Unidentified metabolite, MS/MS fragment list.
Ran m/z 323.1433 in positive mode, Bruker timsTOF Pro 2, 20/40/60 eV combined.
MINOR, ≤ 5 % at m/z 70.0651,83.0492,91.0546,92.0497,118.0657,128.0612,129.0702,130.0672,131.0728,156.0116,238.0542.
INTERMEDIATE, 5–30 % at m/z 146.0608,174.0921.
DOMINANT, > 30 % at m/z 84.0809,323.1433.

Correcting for [M+H]+, the parent compound comes out at 323.1433 - 1.0073 = 322.1360 Da.
How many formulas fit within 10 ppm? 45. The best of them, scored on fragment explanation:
C14H16F2N6O +2.0 ppm, 100%
C16H22N2O3S +2.8 ppm, 100%
C14H19FN6S -4.9 ppm, 100%
Both C16H22N2O3S and C14H16F2N6O annotate the same product ions, yet the formula is C16H22N2O3S (+2.8 ppm, RDBE 7).
Annotated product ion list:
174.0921 C11H12NO+, loss of C5H11NO2S
146.0608 C9H8NO+, loss of C7H15NO2S
84.0809 C5H10N+, loss of C11H13NO3S; tetrahydropyridinium (piperidine type)
83.0492 C5H7O+, loss of C11H16N2O2S
Substructures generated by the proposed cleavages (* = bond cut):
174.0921 *c1cccc(NC(=O)C2CCC2)c1
84.0809 *N1CCCCC1
83.0492 *C(=O)C1CCC1
Thus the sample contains N-[3-(piperidine-1-sulfonyl)phenyl]cyclobutanecarboxamide (C16H22N2O3S), drawn as O=C(Nc1cccc(S(=O)(=O)N2CCCCC2)c1)C1CCC1.
